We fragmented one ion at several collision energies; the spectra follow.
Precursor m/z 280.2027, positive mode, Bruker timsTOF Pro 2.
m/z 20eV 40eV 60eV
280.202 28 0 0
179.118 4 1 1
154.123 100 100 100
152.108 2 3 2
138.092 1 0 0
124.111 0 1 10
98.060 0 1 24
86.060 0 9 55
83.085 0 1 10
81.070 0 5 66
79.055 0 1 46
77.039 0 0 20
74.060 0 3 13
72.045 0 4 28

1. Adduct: [M+H]+
2. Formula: C15H25N3O2
3. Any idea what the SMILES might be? CC(C)(C)c1nc(CN2CCOC3CCCCC32)no1
